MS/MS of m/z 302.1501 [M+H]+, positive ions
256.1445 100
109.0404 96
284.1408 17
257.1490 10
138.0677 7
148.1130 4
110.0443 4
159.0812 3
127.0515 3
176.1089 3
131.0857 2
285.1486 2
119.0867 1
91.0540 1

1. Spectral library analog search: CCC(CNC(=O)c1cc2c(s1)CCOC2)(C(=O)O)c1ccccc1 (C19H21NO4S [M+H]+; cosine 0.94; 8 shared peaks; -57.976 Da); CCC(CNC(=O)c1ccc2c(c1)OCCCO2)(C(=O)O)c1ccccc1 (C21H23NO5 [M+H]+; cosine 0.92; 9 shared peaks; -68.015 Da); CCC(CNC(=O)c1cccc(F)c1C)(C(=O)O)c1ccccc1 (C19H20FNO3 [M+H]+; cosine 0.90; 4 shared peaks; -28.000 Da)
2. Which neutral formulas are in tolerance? C16H19N3O3 (+0.6 ppm), C9H19N9OS (-1.7 ppm), C11H22F3N3OS (-2.5 ppm), C10H20N7O2P (+4.0 ppm), C9H24FN5OS2 (+7.3 ppm); 31 CHNOPSFCl formulas within 10 ppm
3. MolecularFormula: C16H19N3O3
4. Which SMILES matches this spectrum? CCC(CNC(=O)c1cnn(C)c1)(C(=O)O)c1ccccc1
5. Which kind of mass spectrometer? Bruker timsTOF Pro 2
6. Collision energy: 20 eV
7. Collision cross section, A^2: 248.8
